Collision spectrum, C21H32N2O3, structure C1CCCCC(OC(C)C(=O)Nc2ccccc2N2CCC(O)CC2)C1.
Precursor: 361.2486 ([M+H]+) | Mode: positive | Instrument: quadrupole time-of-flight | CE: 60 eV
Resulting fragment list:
strong (>30%): 119.061 [C7H7N2+] 121.077 [C7H9N2+] 130.066 [C9H8N+] 131.062 [C8H7N2+] 132.070 [C8H8N2+] 133.077 [C8H9N2+] 145.077 [C9H9N2+] 147.093 [C9H11N2+] 169.077 [C11H9N2+] 173.108 [C11H13N2+] 175.124 [C11H15N2+]
medium (5-30%): 106.066 [C7H8N+]
